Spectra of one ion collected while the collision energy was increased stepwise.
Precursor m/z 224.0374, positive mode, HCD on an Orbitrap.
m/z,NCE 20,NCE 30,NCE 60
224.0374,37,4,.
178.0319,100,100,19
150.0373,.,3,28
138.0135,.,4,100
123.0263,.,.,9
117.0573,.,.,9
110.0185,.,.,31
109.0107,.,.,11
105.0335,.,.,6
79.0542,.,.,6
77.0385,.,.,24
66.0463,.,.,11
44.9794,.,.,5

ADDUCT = [M+H]+
FRAGMENTS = 178.0319 C9H8NOS+; 150.0373 C8H8NS+
FORMULA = C10H9NO3S
SMILES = Cc1sc(CC(=O)O)nc1-c1ccco1
